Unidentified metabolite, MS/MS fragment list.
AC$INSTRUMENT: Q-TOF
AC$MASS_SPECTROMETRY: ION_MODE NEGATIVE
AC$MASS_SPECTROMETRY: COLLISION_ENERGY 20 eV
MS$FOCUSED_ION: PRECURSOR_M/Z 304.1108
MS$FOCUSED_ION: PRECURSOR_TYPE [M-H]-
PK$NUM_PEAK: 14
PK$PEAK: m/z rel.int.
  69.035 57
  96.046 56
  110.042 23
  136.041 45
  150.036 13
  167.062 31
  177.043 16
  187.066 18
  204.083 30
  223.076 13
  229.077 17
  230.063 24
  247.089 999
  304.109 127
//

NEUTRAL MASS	305.1176
PRECURSOR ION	C15H15FN3O3-
FRAGMENTS	247.089 C13H12FN2O2-, 167.062 C8H8FN2O-, 136.041 C7H6NO2-, 96.046 C5H6NO-, 69.035 C4H5O-
FORMULA	C15H16FN3O3
RDBE	9
GROUPS	amide, imide, aniline nitrogen, urea, benzene ring, furan, aryl fluoride
SMILES	CNC(=O)NC(=O)CN(Cc1ccco1)c1cccc(F)c1
